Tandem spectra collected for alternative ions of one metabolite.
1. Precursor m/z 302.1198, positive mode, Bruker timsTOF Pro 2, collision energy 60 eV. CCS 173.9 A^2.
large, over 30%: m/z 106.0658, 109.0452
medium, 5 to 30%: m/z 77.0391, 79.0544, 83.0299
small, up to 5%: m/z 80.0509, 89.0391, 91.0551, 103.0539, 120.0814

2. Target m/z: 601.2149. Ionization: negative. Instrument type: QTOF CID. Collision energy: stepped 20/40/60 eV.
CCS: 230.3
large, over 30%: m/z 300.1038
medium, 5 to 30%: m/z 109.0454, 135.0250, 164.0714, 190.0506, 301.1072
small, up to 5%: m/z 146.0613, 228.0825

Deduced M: 301.1125 from 302.1198 as [M+H]+; 301.1111 from 601.2149 as [2M-H]-.
What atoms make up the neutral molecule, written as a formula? C17H16FNO3
Assign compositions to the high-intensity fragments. from the [2M-H]- precursor, 300.1038 C17H15FNO3-, 190.0506 C10H8NO3-, 164.0714 C9H10NO2-, 135.0250 C8H4FO-, 109.0454 C7H6F-
Canonical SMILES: O=C(O)CCc1ccc(NC(=O)Cc2cccc(F)c2)cc1
